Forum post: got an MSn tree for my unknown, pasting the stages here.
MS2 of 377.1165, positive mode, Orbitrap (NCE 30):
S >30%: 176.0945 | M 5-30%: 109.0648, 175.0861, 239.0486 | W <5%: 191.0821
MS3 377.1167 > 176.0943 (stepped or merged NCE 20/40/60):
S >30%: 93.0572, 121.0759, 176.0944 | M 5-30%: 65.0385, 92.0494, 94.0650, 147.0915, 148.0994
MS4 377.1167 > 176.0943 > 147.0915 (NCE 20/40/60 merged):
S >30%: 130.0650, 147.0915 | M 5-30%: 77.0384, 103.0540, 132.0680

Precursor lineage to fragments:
C18H21N2O5S+ -(C8H9O4S)-> C10H12N2O+ -(CHO)-> C9H11N2+
- How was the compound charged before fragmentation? [M+H]+
- Composition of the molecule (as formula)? C18H20N2O5S
- Propose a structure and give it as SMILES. COc1ccc(OC)c(S(=O)(=O)Nc2cccc(N3CCCC3=O)c2)c1
